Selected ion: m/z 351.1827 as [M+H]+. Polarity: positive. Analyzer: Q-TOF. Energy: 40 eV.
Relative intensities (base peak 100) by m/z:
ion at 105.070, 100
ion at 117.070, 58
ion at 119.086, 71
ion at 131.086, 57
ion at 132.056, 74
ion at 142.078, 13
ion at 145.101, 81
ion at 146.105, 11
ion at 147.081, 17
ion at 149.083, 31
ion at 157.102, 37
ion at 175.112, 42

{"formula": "C20H22N4O2", "groups": "amide; benzene ring; pyridine; imidazole", "smiles": "Cc1ccc(C2(C(=O)NCc3nc4cccnc4[nH]3)CCOCC2)cc1", "name": "N-({3H-imidazo[4,5-b]pyridin-2-yl}methyl)-4-(4-methylphenyl)oxane-4-carboxamide"}
